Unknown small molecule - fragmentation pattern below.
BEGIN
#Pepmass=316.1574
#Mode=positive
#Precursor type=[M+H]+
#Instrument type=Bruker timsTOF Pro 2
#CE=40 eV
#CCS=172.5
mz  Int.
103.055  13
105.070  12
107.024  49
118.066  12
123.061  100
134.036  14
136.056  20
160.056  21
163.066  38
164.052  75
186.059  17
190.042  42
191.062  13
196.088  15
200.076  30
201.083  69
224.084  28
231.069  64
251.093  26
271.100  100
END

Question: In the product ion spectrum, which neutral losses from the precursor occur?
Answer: C2H7N (dimethylamine or ethylamine) to 271.100
Question: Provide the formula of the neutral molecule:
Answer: C16H18FN5O
Question: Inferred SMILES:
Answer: Cc1noc2ncnc(NCc3ccc(F)c(CN(C)C)c3)c12
Question: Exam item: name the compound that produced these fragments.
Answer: N-({3-[(dimethylamino)methyl]-4-fluorophenyl}methyl)-3-methyl-[1,2]oxazolo[5,4-d]pyrimidin-4-amine
